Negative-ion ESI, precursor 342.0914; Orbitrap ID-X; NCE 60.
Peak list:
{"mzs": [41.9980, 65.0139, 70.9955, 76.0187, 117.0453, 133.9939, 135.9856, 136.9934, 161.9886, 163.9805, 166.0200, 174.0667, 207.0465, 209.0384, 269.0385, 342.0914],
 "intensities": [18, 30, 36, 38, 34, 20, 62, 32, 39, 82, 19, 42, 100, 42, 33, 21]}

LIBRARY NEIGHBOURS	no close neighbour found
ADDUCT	[M-H]-
CANDIDATE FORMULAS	C15H19F2N3S2 (-0.5 ppm), C17H17N3O3S (-1.1 ppm), C13H21F3NO2PS (+1.2 ppm), C17H14F5NO (-2.6 ppm), C18H18NO4P (+3.9 ppm); 39 CHNOPSFCl formulas within 5 ppm
FORMULA	C17H17N3O3S
FRAGMENTS	269.0385 C14H9N2O2S-; 166.0200 C7H6N2OS-; 163.9805 C7H2NO2S-; 161.9886 C7H2N2OS-; 133.9939 C6H2N2S-
DIAGNOSTIC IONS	41.9980 = cyanate
SMILES	Cc1c(C(=O)N(C)C)sc2[nH]c(=O)n(Cc3ccccc3)c(=O)c12
